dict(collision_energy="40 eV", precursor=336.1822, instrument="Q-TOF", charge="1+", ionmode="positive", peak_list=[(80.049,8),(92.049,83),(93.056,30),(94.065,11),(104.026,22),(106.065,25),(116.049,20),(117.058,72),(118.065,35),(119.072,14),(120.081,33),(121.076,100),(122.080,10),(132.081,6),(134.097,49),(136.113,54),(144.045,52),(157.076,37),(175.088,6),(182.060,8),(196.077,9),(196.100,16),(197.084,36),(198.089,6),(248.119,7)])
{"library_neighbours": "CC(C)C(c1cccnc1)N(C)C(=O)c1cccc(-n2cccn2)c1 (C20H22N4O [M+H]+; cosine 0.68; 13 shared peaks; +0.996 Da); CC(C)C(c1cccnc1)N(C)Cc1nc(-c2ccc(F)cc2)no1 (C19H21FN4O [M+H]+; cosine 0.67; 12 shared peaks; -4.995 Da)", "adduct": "[M+H]+", "candidate_formulas": "C19H21N5O (+0.9 ppm), C19H29NS2 (+2.3 ppm), C14H21F4N5 (+4.8 ppm); 29 CHNOPSFCl formulas within 10 ppm", "formula": "C19H21N5O", "fragments": "136.113 C9H14N+, 134.097 C9H12N+, 121.076 C7H9N2+, 117.058 C8H7N+, 92.049 C6H6N+", "name": "N-methyl-N-[2-methyl-1-(pyridin-3-yl)propyl]-3-(1H-1,2,3-triazol-1-yl)benzamide", "smiles": "CC(C)C(c1cccnc1)N(C)C(=O)c1cccc(-n2ccnn2)c1"}
